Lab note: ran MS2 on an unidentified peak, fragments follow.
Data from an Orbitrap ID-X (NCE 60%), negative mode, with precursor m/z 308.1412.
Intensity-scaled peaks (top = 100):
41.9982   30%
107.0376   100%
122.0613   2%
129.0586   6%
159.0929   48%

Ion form [M-H]-; neutral M computed as 308.1412 + 1.0073 = 309.1485.
For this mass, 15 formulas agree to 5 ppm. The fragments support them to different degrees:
C15H20FN3O3 -1.3 ppm, 100%
C9H21FN7O2P +2.1 ppm, 100%
C18H19N3O2 +2.4 ppm, 100%
C8H20FN9OS -3.5 ppm, 100%
C8H17F2N9O2 +3.7 ppm, 100%
Candidate C18H19N3O2 preferred (+2.4 ppm, RDBE 11); candidates such as C15H20FN3O3 achieve the same coverage only with more heteroatom kinds.
Annotated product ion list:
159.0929 C10H11N2-, loss of C8H7NO2
129.0586 C9H7N-, loss of C9H11N2O2
107.0376 C6H5NO-, loss of C12H13N2O
41.9982 CNO-, loss of C17H18N2O; cyanate
Fragment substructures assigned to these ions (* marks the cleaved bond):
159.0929 *NCCc1c[nH]c2ccccc12
129.0586 *Cc1c[nH]c2ccccc12
107.0376 *Nc1ccccc1O*
Verdict: COc1ccccc1NC(=O)NCCc1c[nH]c2ccccc12 (formula C18H19N3O2).
Classification: Benzenoids > Benzene and substituted derivatives
